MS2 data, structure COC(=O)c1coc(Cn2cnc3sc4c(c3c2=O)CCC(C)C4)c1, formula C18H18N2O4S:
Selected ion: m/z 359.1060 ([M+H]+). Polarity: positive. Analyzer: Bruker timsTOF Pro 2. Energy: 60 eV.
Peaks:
```
107.0135 999
79.0183 337
139.0398 332
109.0292 87
111.0453 27
```
Collision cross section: 190.2
